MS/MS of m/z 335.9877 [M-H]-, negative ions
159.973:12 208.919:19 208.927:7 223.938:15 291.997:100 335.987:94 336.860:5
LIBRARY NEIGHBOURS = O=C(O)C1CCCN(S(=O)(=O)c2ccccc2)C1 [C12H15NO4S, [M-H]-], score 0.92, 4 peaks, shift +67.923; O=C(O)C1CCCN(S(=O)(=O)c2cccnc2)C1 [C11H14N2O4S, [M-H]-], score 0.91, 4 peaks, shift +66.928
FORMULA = C12H13Cl2NO4S
FRAGMENTS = 291.997 C11H12Cl2NO2S-
GROUPS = carboxylic acid, sulfonamide, benzene ring, piperidine, aryl chloride
SMILES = O=C(O)C1CCN(S(=O)(=O)c2ccc(Cl)c(Cl)c2)CC1
INSTRUMENT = Bruker timsTOF Pro 2
COLLISION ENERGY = 20 eV
CCS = 180.3
